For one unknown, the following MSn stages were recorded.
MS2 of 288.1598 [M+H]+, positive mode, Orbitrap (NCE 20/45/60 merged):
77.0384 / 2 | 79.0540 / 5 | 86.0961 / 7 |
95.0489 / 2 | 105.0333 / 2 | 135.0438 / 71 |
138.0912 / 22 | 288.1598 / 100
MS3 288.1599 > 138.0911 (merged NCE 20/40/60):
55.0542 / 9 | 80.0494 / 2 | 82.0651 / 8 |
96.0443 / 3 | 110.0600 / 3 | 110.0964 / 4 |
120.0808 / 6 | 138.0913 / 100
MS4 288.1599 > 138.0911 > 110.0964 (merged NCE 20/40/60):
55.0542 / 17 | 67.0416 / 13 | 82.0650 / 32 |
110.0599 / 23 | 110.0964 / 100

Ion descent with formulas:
C17H22NO3+ -(C9H10O2)-> C8H12NO+ -(CO)-> C7H12N+
From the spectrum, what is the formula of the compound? C17H21NO3. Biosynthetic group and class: Alkaloids > Lysine alkaloids. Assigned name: Piperanine. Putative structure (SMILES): O=C(C=CCCc1ccc2c(c1)OCO2)N1CCCCC1.
